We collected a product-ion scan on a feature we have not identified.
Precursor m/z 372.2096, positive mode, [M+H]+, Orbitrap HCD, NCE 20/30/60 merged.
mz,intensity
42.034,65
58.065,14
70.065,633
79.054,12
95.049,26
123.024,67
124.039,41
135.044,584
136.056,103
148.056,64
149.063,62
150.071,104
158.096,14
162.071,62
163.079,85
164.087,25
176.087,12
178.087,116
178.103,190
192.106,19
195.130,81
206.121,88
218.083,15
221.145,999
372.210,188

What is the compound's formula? C21H26FN3O2. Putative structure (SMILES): COc1ccccc1C(=O)NC(C)c1cc(F)ccc1N1CCN(C)CC1.
